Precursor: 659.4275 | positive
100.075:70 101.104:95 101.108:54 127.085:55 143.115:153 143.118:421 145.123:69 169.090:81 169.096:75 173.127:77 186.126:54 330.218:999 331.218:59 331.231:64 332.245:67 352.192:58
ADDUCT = [2M+H]+
NEUTRAL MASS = 329.2103
FORMULA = C19H27N3O2
PRECURSOR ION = C38H55N6O4+
FRAGMENTS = 330.218 C19H28N3O2+, 186.126 C8H16N3O2+, 169.096 C8H13N2O2+, 143.118 C7H15N2O+, 127.085 C6H11N2O+, 101.108 C5H13N2+, 100.075 C5H10NO+
GROUPS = amide; urea; benzene ring
SMILES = CC(=O)N1CCCN(C(=O)NCC2(c3ccccc3C)CC2)CC1
INSTRUMENT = Bruker timsTOF Pro 2
COLLISION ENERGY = 40 eV
CCS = 253.6
